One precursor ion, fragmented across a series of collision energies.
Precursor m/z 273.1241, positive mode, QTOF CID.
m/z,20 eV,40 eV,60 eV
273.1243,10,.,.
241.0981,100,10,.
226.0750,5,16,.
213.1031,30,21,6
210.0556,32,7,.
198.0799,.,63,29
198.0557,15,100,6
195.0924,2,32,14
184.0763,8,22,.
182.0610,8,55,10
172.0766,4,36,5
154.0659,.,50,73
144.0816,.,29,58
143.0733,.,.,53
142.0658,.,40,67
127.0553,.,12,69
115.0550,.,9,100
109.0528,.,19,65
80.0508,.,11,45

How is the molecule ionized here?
[M+H]+
Propose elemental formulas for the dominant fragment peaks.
241.0981 C14H13N2O2+, 226.0750 C13H10N2O2+, 213.1031 C13H13N2O+, 210.0556 C13H8NO2+, 198.0799 C12H10N2O+, 198.0557 C12H8NO2+, 195.0924 C13H11N2+, 109.0528 C6H7NO+
Write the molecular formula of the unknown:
C15H16N2O3
Name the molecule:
N-[3-(methoxymethyl)phenyl]-1-methyl-2-oxo-1,2-dihydropyridine-4-carboxamide
Give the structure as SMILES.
COCc1cccc(NC(=O)c2ccn(C)c(=O)c2)c1
